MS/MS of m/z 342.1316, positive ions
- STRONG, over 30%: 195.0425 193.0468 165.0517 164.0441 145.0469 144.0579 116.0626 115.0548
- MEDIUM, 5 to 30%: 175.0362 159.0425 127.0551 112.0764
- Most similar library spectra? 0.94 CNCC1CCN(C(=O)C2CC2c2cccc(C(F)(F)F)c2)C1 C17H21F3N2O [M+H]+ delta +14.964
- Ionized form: [M+H]+
- Candidate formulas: C17H18F3NO3 (+1.3 ppm), C13H14F3N7O (+9.2 ppm), C15H20FN3O3S (+9.9 ppm); 61 CHNOPSFCl formulas within 10 ppm
- Which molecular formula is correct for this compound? C17H18F3NO3
- Assigned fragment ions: 195.0425 C11H6F3+, 159.0425 C8H6F3+, 116.0626 C9H8+, 112.0764 C6H10NO+
- Which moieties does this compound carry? carboxylic acid, amide, benzene ring, piperidine, trifluoromethyl
- Structure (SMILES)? O=C(O)C1CCN(C(=O)C2CC2c2cccc(C(F)(F)F)c2)CC1
- Instrument: Bruker timsTOF Pro 2
- CE: 60 eV
- Collision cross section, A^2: 178.8
